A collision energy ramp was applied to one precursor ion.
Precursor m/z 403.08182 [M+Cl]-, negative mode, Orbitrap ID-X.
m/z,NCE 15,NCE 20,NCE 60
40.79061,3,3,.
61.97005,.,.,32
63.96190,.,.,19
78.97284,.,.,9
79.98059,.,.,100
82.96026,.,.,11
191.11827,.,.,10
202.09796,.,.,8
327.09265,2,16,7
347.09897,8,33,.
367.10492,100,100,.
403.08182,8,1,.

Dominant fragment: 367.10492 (C13H18F3N4O3S-) at low energy, 79.98059 (H2NO2S-) at high energy.
Label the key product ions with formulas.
367.10492 C13H18F3N4O3S-, 347.09897 C13H17F2N4O3S-, 327.09265 C13H16FN4O3S-, 79.98059 H2NO2S-, 63.96190 O2S-, 61.97005 NOS-
Give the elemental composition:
C13H19F3N4O3S
Propose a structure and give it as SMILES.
Cc1nn(CC(F)(F)F)cc1C(=O)N1CCCC(CS(N)(=O)=O)C1
